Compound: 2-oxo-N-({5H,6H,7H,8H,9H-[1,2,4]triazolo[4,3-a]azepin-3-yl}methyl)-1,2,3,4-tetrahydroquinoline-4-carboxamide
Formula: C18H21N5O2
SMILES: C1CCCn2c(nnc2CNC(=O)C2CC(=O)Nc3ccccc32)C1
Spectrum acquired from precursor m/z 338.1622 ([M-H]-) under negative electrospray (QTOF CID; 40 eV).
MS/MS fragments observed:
116.050 7 C8H6N-
128.051 21 C9H6N-
136.090 2 C7H10N3-
144.046 42 C9H6NO-
146.062 100 C9H8NO-
172.040 2 C10H6NO2-
